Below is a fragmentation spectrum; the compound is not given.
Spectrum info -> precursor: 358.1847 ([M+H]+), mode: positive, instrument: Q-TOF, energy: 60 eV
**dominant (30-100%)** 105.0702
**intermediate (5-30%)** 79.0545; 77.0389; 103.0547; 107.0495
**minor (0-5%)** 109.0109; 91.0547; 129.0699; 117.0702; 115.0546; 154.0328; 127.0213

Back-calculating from [M+H]+, 358.1847 - 1.0073 yields a neutral mass of 357.1774 Da.
For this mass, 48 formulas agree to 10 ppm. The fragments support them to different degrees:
C18H28FNO3S +0.1 ppm, 100%
C21H27NO2S +3.3 ppm, 100%
C13H23N7O5 +3.8 ppm, 96%
C18H31NO2S2 -6.2 ppm, 98%
C14H24FN7OS +7.6 ppm, 100%
In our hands C21H27NO2S and C18H28FNO3S covered the product ions equally; we went with C21H27NO2S (+3.3 ppm, RDBE 9).
Candidate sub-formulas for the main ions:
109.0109 C6H5S+, loss of C15H23NO2
105.0702 C8H9+, loss of C13H19NO2S
103.0547 C8H7+, loss of C13H21NO2S
79.0545 C6H7+, loss of C15H21NO2S
77.0389 C6H5+, loss of C15H23NO2S; phenyl
Annotated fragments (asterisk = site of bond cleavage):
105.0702 *Cc1ccccc1C
103.0547 *Cc1ccccc1C
Output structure CCS(=O)(=O)c1ccc(CNC(Cc2ccccc2C)C2CC2)cc1, formula C21H27NO2S.
